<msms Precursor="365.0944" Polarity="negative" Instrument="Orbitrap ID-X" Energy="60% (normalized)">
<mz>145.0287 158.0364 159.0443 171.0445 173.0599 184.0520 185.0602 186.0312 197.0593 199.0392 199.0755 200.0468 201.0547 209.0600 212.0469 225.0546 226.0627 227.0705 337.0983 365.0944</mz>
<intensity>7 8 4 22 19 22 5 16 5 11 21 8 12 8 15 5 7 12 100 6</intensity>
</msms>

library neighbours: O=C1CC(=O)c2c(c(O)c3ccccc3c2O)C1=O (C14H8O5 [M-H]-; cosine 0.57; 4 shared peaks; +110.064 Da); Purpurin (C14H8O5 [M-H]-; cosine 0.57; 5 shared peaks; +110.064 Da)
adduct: [M-H]-
formula: C22H19ClO3
precursor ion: C22H18ClO3-
fragments: 337.0983 C21H18ClO2-, 199.0755 C13H11O2-, 184.0520 C12H8O2-, 173.0599 C11H9O2-, 171.0445 C11H7O2-
neutral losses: CO (carbon monoxide) to 337.0983
rdbe: 13
smiles: O=C1C(=O)c2ccccc2C(O)=C1C1CCC(c2ccc(Cl)cc2)CC1
name: Atovaquone
